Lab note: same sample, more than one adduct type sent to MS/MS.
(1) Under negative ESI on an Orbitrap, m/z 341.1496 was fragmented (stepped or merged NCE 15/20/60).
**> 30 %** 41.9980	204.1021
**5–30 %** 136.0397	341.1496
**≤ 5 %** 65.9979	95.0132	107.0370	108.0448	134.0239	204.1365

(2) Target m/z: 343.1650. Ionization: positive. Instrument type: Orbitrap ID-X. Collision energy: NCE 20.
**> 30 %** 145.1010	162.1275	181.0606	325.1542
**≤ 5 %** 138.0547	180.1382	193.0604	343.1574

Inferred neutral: 342.1569 from 341.1496 as [M-H]-; 342.1577 from 343.1650 as [M+H]+
FORMULA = C19H22N2O4
FRAGMENTS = from the [M+H]+ precursor, 325.1542 C19H21N2O3+, 181.0606 C8H9N2O3+, 162.1275 C11H16N+, 145.1010 C11H13+
SMILES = C(NC(=O)Nc1ccc2c(c1)OCO2)C(C)(O)CCc1ccccc1
